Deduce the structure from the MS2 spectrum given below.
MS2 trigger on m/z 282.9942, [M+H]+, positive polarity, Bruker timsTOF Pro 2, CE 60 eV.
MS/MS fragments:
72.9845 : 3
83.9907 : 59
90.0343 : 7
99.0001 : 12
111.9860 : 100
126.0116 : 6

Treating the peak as [M+H]+ leaves a neutral of 282.9942 - 1.0073 = 281.9869 Da.
Mass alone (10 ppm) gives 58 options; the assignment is C11H7ClN2O3S, error +1.2 ppm, RDBE 9.
Identify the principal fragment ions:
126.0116 C6H5ClN+, loss of C5H3NO3S
111.9860 C4H2NOS+, loss of C7H6ClNO2
90.0343 C6H4N+, loss of C5H4ClNO3S
83.9907 C3H2NS+, loss of C8H6ClNO3
Cleaved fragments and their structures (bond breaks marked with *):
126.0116 *Nc1cc(*)cc(Cl)c1
111.9860 *C(=O)c1cscn1
83.9907 *c1cscn1
Compound: 3-chloro-5-(1,3-thiazole-4-amido)benzoic acid. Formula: C11H7ClN2O3S. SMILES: c1(C(=O)Nc2cc(Cl)cc(C(=O)O)c2)cscn1.
